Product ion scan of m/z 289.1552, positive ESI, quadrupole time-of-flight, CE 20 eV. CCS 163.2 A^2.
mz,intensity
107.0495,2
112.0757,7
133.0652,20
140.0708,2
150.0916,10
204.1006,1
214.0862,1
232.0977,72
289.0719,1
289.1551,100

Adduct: [M+H]+
Neutral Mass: 288.1474
Precursor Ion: C16H21N2O3+
Fragments: 232.0977 C13H14NO3+; 150.0916 C9H12NO+; 133.0652 C9H9O+; 112.0757 C6H10NO+
Formula: C16H20N2O3
Rdbe: 8
Groups: amide, lactam, benzene ring
Smiles: CCN1CC(C(=O)NC2COc3ccccc3C2)CC1=O
